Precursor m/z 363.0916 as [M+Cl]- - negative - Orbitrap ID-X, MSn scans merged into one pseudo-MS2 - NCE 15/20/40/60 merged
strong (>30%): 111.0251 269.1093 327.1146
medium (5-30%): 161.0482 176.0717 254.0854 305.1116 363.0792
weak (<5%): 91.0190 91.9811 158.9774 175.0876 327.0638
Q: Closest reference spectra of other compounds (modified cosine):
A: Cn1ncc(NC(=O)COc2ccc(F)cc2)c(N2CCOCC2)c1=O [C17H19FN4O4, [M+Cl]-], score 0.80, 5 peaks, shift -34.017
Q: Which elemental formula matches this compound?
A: C18H17FN2O3
Q: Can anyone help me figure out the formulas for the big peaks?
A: 327.1146 C18H16FN2O3-; 269.1093 C16H14FN2O-; 111.0251 C6H4FO-
Q: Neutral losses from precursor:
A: ClH (hydrogen chloride) to 327.1146
Q: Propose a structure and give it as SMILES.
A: CN1C(=O)CCc2cc(NC(=O)COc3ccc(F)cc3)ccc21
Q: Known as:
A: 2-(4-fluorophenoxy)-N-(1-methyl-2-oxo-1,2,3,4-tetrahydroquinolin-6-yl)acetamide
